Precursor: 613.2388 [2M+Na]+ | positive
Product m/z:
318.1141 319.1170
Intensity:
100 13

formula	C15H21NO3S
instrument	Bruker timsTOF Pro 2
collision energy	stepped 20/40/60 eV
ccs	287.5
